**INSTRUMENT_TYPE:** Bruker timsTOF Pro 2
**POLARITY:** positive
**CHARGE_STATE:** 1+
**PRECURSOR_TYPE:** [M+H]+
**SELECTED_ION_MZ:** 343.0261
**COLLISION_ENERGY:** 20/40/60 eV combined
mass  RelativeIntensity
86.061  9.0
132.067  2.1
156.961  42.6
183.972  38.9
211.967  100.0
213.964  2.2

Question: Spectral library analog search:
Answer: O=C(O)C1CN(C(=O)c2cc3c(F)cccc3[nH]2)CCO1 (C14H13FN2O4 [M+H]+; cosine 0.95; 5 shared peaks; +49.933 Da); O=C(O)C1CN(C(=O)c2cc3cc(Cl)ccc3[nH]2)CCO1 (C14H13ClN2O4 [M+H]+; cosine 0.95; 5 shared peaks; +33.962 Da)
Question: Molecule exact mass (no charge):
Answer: 342.0174
Question: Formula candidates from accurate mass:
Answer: C11H13Cl2FN2O5 (+0.8 ppm), C7H11ClF4N4O3S (+3.4 ppm), C14H12Cl2N2O4 (+4.1 ppm), C19H12Cl2O2 (-7.6 ppm); 132 CHNOPSFCl formulas within 10 ppm
Question: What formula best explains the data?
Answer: C14H12Cl2N2O4
Question: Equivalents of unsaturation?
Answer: 9
Question: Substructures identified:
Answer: carboxylic acid, amide, benzene ring, indole, morpholine, aryl chloride
Question: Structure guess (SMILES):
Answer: O=C(O)C1COCCN1C(=O)c1[nH]c2ccc(Cl)cc2c1Cl
Question: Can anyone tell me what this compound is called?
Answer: 4-(3,5-dichloro-1H-indole-2-carbonyl)morpholine-3-carboxylic acid
